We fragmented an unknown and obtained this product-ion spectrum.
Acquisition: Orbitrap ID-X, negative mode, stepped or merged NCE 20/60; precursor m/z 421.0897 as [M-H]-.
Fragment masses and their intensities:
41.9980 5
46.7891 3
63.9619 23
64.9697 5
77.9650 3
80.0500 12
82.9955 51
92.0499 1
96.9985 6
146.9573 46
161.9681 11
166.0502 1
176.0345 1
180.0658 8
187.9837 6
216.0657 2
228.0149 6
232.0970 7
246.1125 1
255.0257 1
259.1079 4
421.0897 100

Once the [M-H]- adduct is accounted for, M = 421.0897 + 1.0073 = 422.0970 Da.
There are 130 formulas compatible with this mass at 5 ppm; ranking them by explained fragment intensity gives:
C19H22N2O5S2 -0.1 ppm, 99%
C10H24FN6O5PS2 -0.4 ppm, 98%
C13H21F3N2O8S -0.2 ppm, 94%
Candidate C19H22N2O5S2 preferred (-0.1 ppm, RDBE 10); candidates such as C10H24FN6O5PS2 achieve the same coverage only with more heteroatom kinds.
Subformula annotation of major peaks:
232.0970 C13H14NO3-, loss of C6H7NO2S2
180.0658 C9H10NO3-, loss of C10H11NO2S2
161.9681 C4H4NO2S2-, loss of C15H17NO3
146.9573 C4H3O2S2-, loss of C15H18N2O3
82.9955 C4H3S-, loss of C15H18N2O5S
80.0500 C5H6N-, loss of C14H15NO5S2
63.9619 O2S-, loss of C19H21N2O3S
Pieces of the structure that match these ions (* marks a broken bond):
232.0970 *C1CC(*)N(C(=O)c2cc(OC)cc(OC)c2)C1
180.0658 *N(*)C(=O)c1cc(OC)cc(OC)c1
161.9681 *NS(=O)(=O)c1cccs1
146.9573 *S(=O)(=O)c1cccs1
Candidate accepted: COc1cc(OC)cc(C(=O)N2CC3CC2CC3NS(=O)(=O)c2cccs2)c1, C19H22N2O5S2.
